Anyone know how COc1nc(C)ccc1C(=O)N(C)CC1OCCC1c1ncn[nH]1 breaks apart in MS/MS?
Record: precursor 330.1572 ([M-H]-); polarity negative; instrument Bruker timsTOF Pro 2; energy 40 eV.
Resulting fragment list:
MEDIUM (5-30%): 107.0497 [C7H7O-], 108.0569 [C5H6N3-], 122.0728 [C6H8N3-], 134.0741 [C7H8N3-], 165.0676 [C8H9N2O2-], 179.0932 [C8H11N4O-], 268.1204 [C14H14N5O-]. STRONG (above 30% of base peak): 92.0508 [C6H6N-], 108.0462 [C6H6NO-], 120.0572 [C6H6N3-], 122.0612 [C7H8NO-], 181.1090 [C8H13N4O-].
